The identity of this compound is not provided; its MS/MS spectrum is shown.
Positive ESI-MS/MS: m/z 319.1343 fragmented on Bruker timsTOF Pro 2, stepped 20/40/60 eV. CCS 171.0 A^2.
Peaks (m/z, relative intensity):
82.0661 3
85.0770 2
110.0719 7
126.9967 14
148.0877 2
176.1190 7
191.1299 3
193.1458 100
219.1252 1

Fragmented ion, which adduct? [M+H]+
Top-ranked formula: C14H18N6OS
Anyone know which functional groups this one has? urea; piperidine; thiazole
Proposed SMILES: O=C(Nc1nccs1)N1CCC(c2nnc3n2CCC3)CC1
